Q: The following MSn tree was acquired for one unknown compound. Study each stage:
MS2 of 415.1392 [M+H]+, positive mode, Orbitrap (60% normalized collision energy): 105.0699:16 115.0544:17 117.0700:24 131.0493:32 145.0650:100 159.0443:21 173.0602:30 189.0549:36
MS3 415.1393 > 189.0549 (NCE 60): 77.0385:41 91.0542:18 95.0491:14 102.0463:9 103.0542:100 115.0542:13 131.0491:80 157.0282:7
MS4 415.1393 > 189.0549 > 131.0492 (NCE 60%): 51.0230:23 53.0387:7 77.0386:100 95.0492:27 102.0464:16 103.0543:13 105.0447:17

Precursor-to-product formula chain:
C22H23O8+ -(C11H14O5)-> C11H9O3+ -(C2H2O2)-> C9H7O+
FORMULA: C22H22O8
SMILES: COc1cc(C2c3cc4c(c(O)c3CC3COC(=O)C32)OCO4)cc(OC)c1OC
NAME: beta-Peltatin
